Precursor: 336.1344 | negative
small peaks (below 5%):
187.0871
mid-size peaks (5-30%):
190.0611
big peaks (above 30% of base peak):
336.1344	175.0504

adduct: [M-H]-
candidate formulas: C11H20F5N3O3 (-2.4 ppm), C19H19N3O3 (-2.9 ppm), C12H24FN5OS2 (+3.1 ppm); 24 CHNOPSFCl formulas within 5 ppm
formula: C19H19N3O3
precursor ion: C19H18N3O3-
fragments: 190.0611 C9H8N3O2-, 187.0871 C11H11N2O-
smiles: COc1ccc(C(=O)Nc2nnc(Cc3ccc(C)cc3C)o2)cc1
instrument: Orbitrap ID-X
collision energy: NCE 20%
